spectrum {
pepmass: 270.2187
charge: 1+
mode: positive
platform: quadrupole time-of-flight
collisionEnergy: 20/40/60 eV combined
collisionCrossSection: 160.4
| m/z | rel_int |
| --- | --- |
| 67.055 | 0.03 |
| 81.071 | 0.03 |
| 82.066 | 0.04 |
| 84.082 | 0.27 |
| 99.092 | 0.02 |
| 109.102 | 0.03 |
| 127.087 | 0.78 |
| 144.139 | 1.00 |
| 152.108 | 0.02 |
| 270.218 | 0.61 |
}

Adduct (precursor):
[M+H]+
Based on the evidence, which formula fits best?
C14H27N3O2
Q: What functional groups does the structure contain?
alcohol; secondary amine; urea; pyrrolidine
Can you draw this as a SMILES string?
O=C(NCC1CCCN1)N1CCCC(CCO)CC1
What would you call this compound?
4-(2-hydroxyethyl)-N-[(pyrrolidin-2-yl)methyl]azepane-1-carboxamide
